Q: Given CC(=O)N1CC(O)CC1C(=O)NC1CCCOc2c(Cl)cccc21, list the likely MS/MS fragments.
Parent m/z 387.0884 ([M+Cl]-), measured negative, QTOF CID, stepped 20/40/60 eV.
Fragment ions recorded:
#peak_mz	abundance	Annotation
100.041	3	C4H6NO2-
126.996	7	C6H4ClO-
129.068	15	C5H9N2O2-
179.023	6
179.027	5	C10H8ClO-
309.099	57	C15H18ClN2O3-
351.110	100	C17H20ClN2O4-
Ion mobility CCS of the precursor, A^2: 189.0
